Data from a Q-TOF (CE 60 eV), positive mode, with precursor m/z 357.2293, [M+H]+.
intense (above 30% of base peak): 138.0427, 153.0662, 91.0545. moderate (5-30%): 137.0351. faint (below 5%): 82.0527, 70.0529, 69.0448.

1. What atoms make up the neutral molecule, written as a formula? C20H28N4O2
2. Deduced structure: COc1c(C(=O)N(C)C2CCN(Cc3ccccc3)CC2)c(C)nn1C
3. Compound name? N-(1-benzylpiperidin-4-yl)-5-methoxy-N,1,3-trimethyl-1H-pyrazole-4-carboxamide
